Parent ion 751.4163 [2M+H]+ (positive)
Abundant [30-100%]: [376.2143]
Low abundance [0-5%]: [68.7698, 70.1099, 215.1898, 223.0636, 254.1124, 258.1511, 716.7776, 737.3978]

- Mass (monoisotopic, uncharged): 375.2059
- What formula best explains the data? C22H25N5O
- Elemental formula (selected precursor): C44H51N10O2+
- Structure, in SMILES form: O=C(C1CCn2c(cnc2-c2ccccc2)C1)N1CCC(c2ccn[nH]2)CC1
- Instrument: Bruker timsTOF Pro 2
- CE: 40 eV
- Collision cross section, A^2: 269.2
